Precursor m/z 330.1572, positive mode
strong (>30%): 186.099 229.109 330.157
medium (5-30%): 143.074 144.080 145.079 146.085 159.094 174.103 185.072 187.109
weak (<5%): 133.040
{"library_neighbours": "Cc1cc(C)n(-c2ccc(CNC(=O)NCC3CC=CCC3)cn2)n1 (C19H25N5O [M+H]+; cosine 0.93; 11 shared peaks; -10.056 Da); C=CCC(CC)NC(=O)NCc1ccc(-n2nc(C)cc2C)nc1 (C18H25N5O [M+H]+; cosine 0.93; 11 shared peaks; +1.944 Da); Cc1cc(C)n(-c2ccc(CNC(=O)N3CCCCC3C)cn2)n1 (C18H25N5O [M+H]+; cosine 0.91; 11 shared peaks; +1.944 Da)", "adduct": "[M+H]+", "neutral_mass": "329.1488", "candidate_formulas": "C14H24N3O4P (-1.6 ppm), C16H19N5O3 (+3.4 ppm), C11H28ClN5S2 (+7.5 ppm), C14H29Cl2NO3 (-7.7 ppm); 39 CHNOPSFCl formulas within 10 ppm", "formula": "C16H19N5O3", "precursor_ion": "C16H20N5O3+", "fragments": "229.109 C12H13N4O+; 174.103 C10H12N3+; 133.040 C7H5N2O+", "smiles": "Cc1cc(C)n(-c2ccc(CNC(=O)N3CC(C(=O)O)C3)cn2)n1", "instrument": "Bruker timsTOF Pro 2", "collision_energy": "20/40/60 eV combined"}
